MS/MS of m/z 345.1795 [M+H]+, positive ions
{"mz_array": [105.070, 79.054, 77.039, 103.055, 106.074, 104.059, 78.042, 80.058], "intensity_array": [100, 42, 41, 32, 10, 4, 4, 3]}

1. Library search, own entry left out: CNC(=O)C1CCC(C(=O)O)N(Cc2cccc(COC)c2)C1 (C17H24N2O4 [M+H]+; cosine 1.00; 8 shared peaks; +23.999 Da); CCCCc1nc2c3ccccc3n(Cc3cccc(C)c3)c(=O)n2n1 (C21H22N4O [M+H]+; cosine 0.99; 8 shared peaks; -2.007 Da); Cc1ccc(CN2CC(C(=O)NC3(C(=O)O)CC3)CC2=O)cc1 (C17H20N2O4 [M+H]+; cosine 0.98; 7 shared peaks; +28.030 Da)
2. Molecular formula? C17H23F3N2O2
3. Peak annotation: 105.070 C8H9+; 103.055 C8H7+; 79.054 C6H7+; 77.039 C6H5+
4. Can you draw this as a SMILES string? COCc1cccc(CN2CC(NC(C)=O)CCC2C(F)(F)F)c1
5. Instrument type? Bruker timsTOF Pro 2
6. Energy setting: 60 eV
7. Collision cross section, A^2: 173.4
